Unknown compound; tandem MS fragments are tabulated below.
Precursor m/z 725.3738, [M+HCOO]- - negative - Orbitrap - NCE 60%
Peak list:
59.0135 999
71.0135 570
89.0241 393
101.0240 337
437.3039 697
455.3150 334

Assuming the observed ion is [M+HCOO]-, M is 725.3738 - 44.9982 = 680.3756 Da.
Exam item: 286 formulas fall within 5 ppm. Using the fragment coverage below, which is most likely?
C25H49F5N10O6 -0.1 ppm, 100%
C33H48N10O6 -0.3 ppm, 100%
C36H56O12 -2.3 ppm, 100%
Result: C36H56O12 (-2.3 ppm, RDBE 9). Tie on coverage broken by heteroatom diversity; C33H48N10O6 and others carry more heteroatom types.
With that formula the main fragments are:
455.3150 C29H43O4-, loss of C8H14O10
437.3039 C29H41O3-, loss of C8H16O11
101.0240 C4H5O3-, loss of C33H52O11
89.0241 C3H5O3-, loss of C34H52O11
71.0135 C3H3O2-, loss of C34H54O12
59.0135 C2H3O2-, loss of C35H54O12; acetate or sugar cross-ring ion
Parts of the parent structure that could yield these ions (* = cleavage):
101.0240 *C(O)C(*)(C)C(=O)O
71.0135 *C(*)(C)C(=O)O
Annotation: CC1(C)CCC2(C(=O)OC3OC(CO)C(O)C(O)C3O)CCC3(C)C(=CCC4C5(C)CC(O)C(O)C(C)(C(=O)O)C5CCC43C)C2C1O, C36H56O12
NP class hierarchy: Terpenoids / Triterpenoids
